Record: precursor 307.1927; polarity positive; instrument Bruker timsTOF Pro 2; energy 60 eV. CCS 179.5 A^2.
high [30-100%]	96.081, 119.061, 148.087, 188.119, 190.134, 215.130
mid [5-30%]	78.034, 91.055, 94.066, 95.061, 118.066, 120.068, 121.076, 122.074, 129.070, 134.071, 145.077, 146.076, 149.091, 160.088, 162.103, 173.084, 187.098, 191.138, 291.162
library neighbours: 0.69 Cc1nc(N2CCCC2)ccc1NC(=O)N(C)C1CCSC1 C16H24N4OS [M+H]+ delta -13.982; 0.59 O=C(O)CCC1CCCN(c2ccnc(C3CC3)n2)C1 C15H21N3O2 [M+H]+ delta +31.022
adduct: [M+H]+
candidate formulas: C19H22N4 (+3.2 ppm), C9H20F2N10 (+4.5 ppm), C16H28F2OS (+8.3 ppm), C17H32Cl2 (-8.8 ppm); 16 CHNOPSFCl formulas within 10 ppm
formula: C19H22N4
rdbe: 11
smiles: c1c(C)nc2c(C)c(-c3ccc(C)cc3)nn2c1N1CCCC1
